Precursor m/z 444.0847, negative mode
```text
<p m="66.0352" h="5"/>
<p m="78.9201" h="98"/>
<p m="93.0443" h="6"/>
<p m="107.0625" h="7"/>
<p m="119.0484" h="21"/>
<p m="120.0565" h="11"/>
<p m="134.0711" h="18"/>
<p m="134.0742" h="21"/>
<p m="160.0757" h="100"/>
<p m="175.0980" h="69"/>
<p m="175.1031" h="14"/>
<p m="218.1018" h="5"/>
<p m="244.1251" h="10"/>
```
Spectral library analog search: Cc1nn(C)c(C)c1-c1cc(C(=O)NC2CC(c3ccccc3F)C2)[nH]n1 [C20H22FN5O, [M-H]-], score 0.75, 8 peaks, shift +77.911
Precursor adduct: [M-H]-
Provide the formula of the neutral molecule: C20H21BrFN5O
Formula, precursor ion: C20H20BrFN5O-
Telltale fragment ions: 78.9201 = bromide
Substructures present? amide; benzene ring; pyrazole; aryl fluoride; aryl bromide
Tentative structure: Cc1nn(C)c(C)c1-c1cc(C(=O)NC2CC(c3ccc(F)c(Br)c3)C2)[nH]n1
Which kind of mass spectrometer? Bruker timsTOF Pro 2
Collision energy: 60 eV
Collision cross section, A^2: 216.7
